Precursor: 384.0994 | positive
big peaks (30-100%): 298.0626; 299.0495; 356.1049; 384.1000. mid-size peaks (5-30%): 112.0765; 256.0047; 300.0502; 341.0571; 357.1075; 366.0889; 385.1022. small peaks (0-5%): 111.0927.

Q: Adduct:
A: [M+H]+
Q: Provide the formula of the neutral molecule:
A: C17H16F3N3O2S
Q: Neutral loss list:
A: CO (carbon monoxide) to 356.1049
Q: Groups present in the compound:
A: amide; lactam; benzene ring; piperazine; thiazole; trifluoromethyl
Q: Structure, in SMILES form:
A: CC1(C)C(=O)NCCN1C(=O)c1csc(-c2cccc(C(F)(F)F)c2)n1
Q: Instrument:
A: Bruker timsTOF Pro 2
Q: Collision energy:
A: 20 eV
Q: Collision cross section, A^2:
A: 190.2
